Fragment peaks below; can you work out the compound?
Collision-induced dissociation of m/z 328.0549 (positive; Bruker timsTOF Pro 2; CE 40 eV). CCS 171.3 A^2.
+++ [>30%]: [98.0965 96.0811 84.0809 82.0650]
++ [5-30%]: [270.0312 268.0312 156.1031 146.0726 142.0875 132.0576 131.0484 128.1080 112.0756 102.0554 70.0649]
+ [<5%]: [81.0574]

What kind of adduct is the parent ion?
[M+H]+
Neutral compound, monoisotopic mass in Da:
327.0470
What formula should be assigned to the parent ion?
C14H19BrNO3+
Determine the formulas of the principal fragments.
268.0312 C12H15BrNO+, 146.0726 C10H10O+, 128.1080 C7H14NO+, 102.0554 C4H8NO2+, 98.0965 C6H12N+, 96.0811 C6H10N+, 84.0809 C5H10N+, 82.0650 C5H8N+
m/z 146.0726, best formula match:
C10H10O+
Identify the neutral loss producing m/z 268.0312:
C2H4O2
What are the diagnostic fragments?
84.0809 = tetrahydropyridinium (piperidine type)
Suggest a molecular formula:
C14H18BrNO3
RDB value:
6
Groups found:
amide, methoxy, benzene ring, piperidine, aryl bromide
Translate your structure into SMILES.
COCC(=O)N1CCC(Oc2cccc(Br)c2)CC1
